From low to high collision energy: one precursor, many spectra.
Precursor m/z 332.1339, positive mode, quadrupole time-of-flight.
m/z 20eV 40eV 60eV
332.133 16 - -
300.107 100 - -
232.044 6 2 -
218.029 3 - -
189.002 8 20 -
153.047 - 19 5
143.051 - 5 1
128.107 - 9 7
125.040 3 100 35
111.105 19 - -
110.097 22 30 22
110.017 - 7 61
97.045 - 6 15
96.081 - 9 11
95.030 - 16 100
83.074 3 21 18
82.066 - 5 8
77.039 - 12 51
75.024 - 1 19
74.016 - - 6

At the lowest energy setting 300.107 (C14H19FNO3S+) is the base peak; at the highest, 95.030 (C6H4F+) is.
ADDUCT: [M+H]+
FRAGMENTS: 300.107 C14H19FNO3S+; 189.002 C7H6FO3S+; 153.047 C4H11NO3S+; 125.040 C7H6FO+; 111.105 C7H13N+; 110.097 C7H12N+; 110.017 C6H3FO+; 97.045 C6H6F+
FORMULA: C15H22FNO4S
SMILES: COCC1CCCCN(S(=O)(=O)c2ccc(F)c(OC)c2)C1
